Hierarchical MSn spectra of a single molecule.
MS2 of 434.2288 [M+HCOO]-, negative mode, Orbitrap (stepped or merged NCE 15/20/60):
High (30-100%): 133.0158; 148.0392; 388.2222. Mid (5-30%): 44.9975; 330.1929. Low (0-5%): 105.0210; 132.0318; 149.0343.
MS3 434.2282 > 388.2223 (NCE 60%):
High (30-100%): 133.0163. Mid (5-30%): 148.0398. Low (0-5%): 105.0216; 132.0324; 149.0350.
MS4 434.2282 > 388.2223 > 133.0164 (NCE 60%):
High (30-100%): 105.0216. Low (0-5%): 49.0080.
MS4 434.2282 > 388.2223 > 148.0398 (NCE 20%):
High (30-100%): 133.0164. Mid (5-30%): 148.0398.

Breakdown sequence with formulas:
C22H32N3O6- -(CH2O2)-> C21H30N3O4- -(C13H24N2O2)-> C8H6NO2-
formula	C21H31N3O4
smiles	COc1cc(C=NNC(=O)C2CCC(C(C)(C)C)CC2)ccc1OCC(N)=O
